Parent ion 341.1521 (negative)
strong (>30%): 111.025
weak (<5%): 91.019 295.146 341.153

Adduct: [M+HCOO]-
Candidate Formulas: C15H21FN2O3 (+0.9 ppm), C17H25ClO2 (-1.4 ppm), C9H22FN6O2P (+4.4 ppm); 24 CHNOPSFCl formulas within 10 ppm
Formula: C15H21FN2O3
Fragments: 111.025 C6H4FO-, 91.019 C6H3O-
Smiles: N(C(=O)NC1CCOC1C)C(C)COc1ccc(F)cc1
Instrument: Bruker timsTOF Pro 2
Collision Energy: 20/40/60 eV combined
Ccs: 184.1
